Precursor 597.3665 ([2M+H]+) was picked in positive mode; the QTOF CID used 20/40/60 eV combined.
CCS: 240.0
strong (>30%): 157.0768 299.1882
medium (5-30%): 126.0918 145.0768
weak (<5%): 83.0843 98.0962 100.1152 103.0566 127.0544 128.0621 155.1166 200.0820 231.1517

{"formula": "C17H22N4O", "smiles": "CCC1CCN(C(=O)NCc2ccc(-n3cccn3)cc2)C1"}
